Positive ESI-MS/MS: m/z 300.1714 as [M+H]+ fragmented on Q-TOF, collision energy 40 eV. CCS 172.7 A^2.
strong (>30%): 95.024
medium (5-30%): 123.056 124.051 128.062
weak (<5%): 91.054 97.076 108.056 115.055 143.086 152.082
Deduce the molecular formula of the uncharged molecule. C17H21N3O2. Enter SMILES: CCn1nccc1C(=O)NCC1CCOC1c1ccccc1.
